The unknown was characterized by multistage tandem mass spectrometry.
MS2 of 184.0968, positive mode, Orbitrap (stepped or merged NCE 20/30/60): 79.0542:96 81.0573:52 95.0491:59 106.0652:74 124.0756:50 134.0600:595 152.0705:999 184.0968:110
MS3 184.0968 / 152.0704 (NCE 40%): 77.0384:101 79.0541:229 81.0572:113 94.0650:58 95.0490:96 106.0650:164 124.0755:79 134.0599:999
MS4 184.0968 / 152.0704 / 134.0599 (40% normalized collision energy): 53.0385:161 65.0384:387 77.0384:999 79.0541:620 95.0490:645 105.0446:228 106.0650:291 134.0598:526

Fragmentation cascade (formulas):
C9H14NO3+, minus CH4O gives C8H10NO2+, minus H2O gives C8H8NO+
ADDUCT	[M+H]+
FORMULA	C9H13NO3
NP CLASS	Alkaloids; Nicotinic acid alkaloids
NAME	Ginkgotoxin
SMILES	COCc1c(CO)cnc(C)c1O
